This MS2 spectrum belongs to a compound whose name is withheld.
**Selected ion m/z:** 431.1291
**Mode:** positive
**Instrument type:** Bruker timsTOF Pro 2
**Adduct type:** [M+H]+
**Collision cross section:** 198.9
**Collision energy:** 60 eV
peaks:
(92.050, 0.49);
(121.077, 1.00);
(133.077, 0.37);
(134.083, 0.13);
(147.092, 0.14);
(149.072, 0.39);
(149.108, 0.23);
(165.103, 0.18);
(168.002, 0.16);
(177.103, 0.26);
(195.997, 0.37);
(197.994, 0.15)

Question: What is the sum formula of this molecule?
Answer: C21H20ClFN4O3
Question: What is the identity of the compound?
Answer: 3-(2-chloro-6-fluorophenyl)-5-methyl-N-{[2-(morpholin-4-yl)pyridin-3-yl]methyl}-1,2-oxazole-4-carboxamide
Question: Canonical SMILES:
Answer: Cc1onc(-c2c(F)cccc2Cl)c1C(=O)NCc1cccnc1N1CCOCC1
